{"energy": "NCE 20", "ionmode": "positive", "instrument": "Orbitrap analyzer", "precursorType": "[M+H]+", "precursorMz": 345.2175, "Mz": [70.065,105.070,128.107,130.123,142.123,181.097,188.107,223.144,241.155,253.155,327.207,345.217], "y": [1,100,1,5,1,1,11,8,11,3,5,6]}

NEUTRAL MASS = 344.2100
NEUTRAL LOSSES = H2O (water) to 327.207
FORMULA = C20H28N2O3
GROUPS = amide; lactam; alcohol; benzene ring; pyrrolidine
SMILES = Cc1ccc(CN2C(=O)CCC2C(=O)N2CCCC2CC(C)O)cc1
